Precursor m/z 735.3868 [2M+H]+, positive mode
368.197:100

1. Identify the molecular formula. C21H25N3O3
2. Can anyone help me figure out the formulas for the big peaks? 368.197 C21H26N3O3+
3. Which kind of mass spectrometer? Bruker timsTOF Pro 2
4. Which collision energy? 20 eV
5. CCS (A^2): 261.2
